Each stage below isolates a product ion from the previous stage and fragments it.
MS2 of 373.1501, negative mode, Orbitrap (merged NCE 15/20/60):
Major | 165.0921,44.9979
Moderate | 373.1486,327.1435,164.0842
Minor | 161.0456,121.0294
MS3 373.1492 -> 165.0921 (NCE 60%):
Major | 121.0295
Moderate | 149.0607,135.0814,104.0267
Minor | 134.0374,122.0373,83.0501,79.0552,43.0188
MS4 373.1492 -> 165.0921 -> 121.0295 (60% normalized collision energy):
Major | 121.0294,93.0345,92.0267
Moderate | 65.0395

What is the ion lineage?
C17H25O9- -(C7H12O7)-> C10H13O2- -(C3H8)-> C7H5O2-
{"adduct": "[M+HCOO]-", "formula": "C16H24O7", "class": "Terpene glycosides", "smiles": "CC(C)c1ccc(CO)cc1OC1OC(CO)C(O)C(O)C1O"}
